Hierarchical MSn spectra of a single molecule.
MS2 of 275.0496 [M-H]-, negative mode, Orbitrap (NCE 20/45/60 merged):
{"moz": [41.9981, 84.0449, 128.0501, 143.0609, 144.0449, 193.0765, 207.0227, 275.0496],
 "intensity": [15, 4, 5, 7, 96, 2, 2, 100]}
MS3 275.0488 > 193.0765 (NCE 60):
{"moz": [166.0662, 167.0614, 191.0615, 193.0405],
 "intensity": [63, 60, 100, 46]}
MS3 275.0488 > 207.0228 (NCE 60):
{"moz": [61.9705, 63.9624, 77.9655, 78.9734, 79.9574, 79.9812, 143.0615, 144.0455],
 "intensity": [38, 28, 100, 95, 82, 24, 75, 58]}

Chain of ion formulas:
C13H11N2O3S- -(C4H4O)-> C9H7N2O2S-
formula: C13H12N2O3S
smiles: O=C(NS(=O)(=O)c1cccc2ncccc12)C1CC1
